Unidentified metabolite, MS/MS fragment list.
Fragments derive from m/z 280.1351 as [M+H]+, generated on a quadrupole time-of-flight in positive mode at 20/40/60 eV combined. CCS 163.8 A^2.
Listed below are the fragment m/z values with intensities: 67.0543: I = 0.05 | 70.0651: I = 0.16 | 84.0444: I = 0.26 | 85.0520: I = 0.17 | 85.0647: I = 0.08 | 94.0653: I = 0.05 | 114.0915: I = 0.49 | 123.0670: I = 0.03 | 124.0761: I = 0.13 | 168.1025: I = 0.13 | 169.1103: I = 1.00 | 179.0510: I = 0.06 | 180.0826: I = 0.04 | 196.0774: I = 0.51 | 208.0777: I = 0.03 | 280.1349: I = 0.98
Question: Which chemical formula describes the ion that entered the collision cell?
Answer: C15H19FNO3+
Question: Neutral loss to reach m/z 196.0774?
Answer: C5H8O
Question: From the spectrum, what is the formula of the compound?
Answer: C15H18FNO3
Question: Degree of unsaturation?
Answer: 7
Question: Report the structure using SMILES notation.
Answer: N1(C2CCOCC2)CCC(Oc2ccc(F)cc2)C1=O
